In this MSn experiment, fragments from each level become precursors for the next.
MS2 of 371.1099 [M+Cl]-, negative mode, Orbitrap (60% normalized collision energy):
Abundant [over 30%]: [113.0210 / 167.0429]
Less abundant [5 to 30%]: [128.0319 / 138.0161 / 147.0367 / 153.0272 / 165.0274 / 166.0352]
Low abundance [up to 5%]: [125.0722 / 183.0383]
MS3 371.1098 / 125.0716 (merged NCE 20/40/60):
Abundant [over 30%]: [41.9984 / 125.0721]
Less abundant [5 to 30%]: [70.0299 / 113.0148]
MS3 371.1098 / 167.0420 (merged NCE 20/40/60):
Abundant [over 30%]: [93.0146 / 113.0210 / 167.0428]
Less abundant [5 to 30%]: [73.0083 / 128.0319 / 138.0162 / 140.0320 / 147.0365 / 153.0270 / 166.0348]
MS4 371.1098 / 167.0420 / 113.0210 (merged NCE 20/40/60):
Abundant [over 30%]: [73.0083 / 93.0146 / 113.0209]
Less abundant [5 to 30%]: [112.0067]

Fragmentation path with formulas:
C16H18ClF2N4O2-, minus C10H9ClF2N2O gives C6H9N2O-
C16H18ClF2N4O2-, minus C8H13ClN2O2 gives C8H5F2N2-, minus C2H2N2 gives C6H3F2-
- Determine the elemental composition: C16H18F2N4O2
- Annotated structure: CC(=O)N1CCC(NC(=O)Cn2cnc3cc(F)c(F)cc32)CC1
